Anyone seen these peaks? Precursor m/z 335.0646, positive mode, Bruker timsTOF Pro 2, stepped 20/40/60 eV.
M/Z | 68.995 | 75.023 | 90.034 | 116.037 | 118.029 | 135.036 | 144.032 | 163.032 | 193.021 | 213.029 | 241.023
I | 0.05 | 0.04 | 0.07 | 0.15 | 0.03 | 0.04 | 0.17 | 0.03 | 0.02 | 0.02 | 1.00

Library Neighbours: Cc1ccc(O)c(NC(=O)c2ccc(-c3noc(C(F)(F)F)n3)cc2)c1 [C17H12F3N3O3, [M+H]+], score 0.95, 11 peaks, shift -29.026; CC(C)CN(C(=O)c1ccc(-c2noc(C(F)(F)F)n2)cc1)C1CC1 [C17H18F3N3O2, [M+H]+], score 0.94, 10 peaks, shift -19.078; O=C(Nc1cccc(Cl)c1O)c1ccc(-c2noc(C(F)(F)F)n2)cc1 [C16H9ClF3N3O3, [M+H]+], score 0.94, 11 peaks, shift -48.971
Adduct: [M+H]+
Neutral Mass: 334.0565
Formula: C16H9F3N2O3
Fragments: 241.023 C10H4F3N2O2+; 144.032 C8H4N2O+; 116.037 C7H4N2+; 75.023 C6H3+; 68.995 CF3+
Smiles: O=C(Oc1ccccc1)c1ccc(-c2noc(C(F)(F)F)n2)cc1
Name: phenyl 4-[5-(trifluoromethyl)-1,2,4-oxadiazol-3-yl]benzoate
